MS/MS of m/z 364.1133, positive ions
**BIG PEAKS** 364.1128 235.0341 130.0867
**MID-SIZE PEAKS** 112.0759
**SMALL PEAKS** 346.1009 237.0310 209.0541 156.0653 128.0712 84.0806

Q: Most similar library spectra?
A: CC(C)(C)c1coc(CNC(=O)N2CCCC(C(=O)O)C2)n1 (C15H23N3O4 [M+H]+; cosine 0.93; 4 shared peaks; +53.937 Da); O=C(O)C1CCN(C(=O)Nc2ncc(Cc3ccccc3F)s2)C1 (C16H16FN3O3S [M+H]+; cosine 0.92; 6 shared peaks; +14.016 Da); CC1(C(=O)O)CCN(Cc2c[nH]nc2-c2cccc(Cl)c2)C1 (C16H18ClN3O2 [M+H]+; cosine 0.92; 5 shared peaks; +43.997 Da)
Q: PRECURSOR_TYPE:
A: [M+H]+
Q: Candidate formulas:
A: C12H22ClN7S2 (-1.8 ppm), C17H18FN3O3S (+2.0 ppm), C11H19FN7O2PS (+4.9 ppm), C17H18F5NS (-5.5 ppm); 109 CHNOPSFCl formulas within 10 ppm
Q: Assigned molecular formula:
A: C17H18FN3O3S
Q: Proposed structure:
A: O=C(O)C1CCCN(C(=O)Nc2ncc(Cc3ccc(F)cc3)s2)C1
Q: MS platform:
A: Bruker timsTOF Pro 2
Q: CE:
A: 20 eV
Q: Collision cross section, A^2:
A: 185.6
